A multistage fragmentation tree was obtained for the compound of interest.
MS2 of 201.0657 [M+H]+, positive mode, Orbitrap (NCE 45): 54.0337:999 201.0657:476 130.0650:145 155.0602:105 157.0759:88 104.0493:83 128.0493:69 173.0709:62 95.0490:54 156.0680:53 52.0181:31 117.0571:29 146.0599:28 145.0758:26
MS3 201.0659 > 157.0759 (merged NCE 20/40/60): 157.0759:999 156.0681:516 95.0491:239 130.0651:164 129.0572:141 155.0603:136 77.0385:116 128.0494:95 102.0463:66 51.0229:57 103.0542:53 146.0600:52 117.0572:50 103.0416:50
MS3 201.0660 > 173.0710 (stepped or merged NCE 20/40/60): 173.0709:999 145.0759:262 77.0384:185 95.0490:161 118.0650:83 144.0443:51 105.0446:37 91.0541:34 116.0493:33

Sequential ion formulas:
C11H9N2O2+ -(CO2)-> C10H9N2+
C11H9N2O2+ -(CO)-> C10H9N2O+
- From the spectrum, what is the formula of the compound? C11H8N2O2
- Enter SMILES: O=C(O)c1cnnc(-c2ccccc2)c1
